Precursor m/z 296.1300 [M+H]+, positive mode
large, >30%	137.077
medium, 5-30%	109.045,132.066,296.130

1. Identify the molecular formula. C15H18FNO4
2. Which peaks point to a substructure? 109.045 = fluorobenzyl
3. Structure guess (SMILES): CC(C)(C(=O)N1CCOC(C(=O)O)C1)c1ccccc1F
4. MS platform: Bruker timsTOF Pro 2
5. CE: 20 eV
6. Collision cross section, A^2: 159.4
